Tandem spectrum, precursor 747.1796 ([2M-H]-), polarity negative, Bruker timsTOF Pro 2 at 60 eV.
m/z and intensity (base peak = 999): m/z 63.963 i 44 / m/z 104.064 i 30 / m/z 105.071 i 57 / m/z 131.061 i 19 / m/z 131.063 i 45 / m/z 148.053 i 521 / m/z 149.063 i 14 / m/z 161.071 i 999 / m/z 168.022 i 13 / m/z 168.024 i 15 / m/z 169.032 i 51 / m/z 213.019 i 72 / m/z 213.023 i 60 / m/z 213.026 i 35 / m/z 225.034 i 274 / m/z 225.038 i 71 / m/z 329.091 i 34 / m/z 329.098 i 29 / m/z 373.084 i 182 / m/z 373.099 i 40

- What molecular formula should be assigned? C18H18N2O5S
- What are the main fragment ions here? 225.034 C9H9N2O3S-; 213.023 C9H9O4S-; 169.032 C8H9O2S-; 161.071 C9H9N2O-; 105.071 C8H9-; 104.064 C8H8-; 63.963 O2S-
- Moieties: carboxylic acid; lactam; aniline nitrogen; sulfonamide; benzene ring
- Proposed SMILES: O=C1CN(S(=O)(=O)c2cc(C(=O)O)cc(C)c2C)c2ccccc2N1C
